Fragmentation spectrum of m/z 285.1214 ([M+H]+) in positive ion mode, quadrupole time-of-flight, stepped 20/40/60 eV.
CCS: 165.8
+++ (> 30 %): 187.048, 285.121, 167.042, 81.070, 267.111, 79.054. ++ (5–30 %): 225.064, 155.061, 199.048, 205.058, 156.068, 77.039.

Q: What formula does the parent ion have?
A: C14H16F3N2O+
Q: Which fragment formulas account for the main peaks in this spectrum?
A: 267.111 C14H14F3N2+, 187.048 C8H6F3N2+, 167.042 C8H5F2N2+, 81.070 C6H9+, 79.054 C6H7+
Q: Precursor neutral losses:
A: H2O (water) to 267.111
Q: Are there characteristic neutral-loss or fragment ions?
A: 77.039 = phenyl
Q: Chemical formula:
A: C14H15F3N2O
Q: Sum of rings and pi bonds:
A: 7
Q: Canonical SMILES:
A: N#Cc1ccc(NC2CCCC(O)C2)cc1C(F)(F)F
Q: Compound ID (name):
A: 4-[(3-hydroxycyclohexyl)amino]-2-(trifluoromethyl)benzonitrile
